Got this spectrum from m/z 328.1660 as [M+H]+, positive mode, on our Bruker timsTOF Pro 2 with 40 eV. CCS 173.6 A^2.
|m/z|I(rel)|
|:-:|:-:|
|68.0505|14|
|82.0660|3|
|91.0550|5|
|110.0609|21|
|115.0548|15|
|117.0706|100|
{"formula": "C18H21N3O3", "smiles": "Cc1noc(C)c1CN(C)C(=O)C(=O)NC1CCc2ccccc21"}
